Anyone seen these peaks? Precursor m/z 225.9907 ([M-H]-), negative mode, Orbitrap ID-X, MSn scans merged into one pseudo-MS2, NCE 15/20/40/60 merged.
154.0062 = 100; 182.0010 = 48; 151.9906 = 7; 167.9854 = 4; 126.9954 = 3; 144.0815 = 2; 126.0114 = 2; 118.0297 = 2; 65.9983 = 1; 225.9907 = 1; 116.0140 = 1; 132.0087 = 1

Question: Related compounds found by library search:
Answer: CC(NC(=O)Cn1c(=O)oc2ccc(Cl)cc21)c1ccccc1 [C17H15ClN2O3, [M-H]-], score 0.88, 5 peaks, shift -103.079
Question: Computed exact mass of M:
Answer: 226.9985
Question: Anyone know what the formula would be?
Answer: C9H6ClNO4
Question: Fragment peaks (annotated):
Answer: 182.0010 C8H5ClNO2-, 167.9854 C7H3ClNO2-, 154.0062 C7H5ClNO-, 151.9906 C7H3ClNO-
Question: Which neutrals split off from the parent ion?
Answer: CO2 (carbon dioxide) to 182.0010
Question: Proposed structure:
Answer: c12cc(Cl)ccc1oc(=O)n2CC(=O)O
